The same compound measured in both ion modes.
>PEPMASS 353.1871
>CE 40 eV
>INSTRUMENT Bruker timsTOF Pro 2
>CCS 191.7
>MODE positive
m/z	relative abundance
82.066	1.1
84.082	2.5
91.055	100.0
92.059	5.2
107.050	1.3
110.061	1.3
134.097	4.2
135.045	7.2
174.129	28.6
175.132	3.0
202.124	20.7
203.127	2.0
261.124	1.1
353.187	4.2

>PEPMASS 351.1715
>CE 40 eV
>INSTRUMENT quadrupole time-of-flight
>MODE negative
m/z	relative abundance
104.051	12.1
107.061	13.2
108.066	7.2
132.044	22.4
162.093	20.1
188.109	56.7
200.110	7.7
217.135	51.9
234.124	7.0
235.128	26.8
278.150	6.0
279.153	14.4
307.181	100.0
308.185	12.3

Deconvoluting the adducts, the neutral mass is 352.1798 from 353.1871 as [M+H]+; 352.1788 from 351.1715 as [M-H]-.
Question: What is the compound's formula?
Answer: C21H24N2O3
Question: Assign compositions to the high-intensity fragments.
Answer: from the [M+H]+ precursor, 202.124 C13H16NO+, 174.129 C12H16N+, 135.045 C8H7O2+, 134.097 C9H12N+, 91.055 C7H7+
Question: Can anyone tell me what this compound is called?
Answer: 4-{[(1-benzylpiperidin-3-yl)formamido]methyl}benzoic acid
Question: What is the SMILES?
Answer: O=C(O)c1ccc(CNC(=O)C2CCCN(Cc3ccccc3)C2)cc1
